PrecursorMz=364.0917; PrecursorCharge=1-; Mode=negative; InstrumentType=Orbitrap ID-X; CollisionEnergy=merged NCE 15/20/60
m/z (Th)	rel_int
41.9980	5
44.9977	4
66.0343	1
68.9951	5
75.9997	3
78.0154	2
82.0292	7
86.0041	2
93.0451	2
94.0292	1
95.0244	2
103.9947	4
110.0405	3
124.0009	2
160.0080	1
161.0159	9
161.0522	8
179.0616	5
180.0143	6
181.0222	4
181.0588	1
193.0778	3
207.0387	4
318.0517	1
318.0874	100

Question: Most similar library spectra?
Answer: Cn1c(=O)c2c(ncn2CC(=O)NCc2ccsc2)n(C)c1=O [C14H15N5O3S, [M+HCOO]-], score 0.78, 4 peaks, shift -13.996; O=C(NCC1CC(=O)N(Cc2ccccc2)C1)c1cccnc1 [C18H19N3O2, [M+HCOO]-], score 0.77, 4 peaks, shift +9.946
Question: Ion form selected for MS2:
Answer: [M+HCOO]-
Question: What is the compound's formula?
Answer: C13H13F4N3O2
Question: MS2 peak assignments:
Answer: 82.0292 C4H4NO-; 68.9951 CF3-; 41.9980 CNO-
Question: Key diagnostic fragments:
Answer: 41.9980 = cyanate
Question: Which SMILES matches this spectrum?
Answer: FC(F)(F)CNC(=O)CN1CCN(c2ccc(F)cc2)C1=O
